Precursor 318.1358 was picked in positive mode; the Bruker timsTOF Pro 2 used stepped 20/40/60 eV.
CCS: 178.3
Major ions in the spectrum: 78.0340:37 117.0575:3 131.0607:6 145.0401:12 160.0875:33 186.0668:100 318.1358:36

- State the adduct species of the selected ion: [M+H]+
- Fragment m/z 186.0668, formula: C10H8N3O+
- Assigned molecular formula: C18H15N5O
- How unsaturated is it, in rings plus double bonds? 14
- Translate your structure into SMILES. Cc1c(C(=O)Nc2cccc3[nH]ccc23)cnn1-c1ccccn1
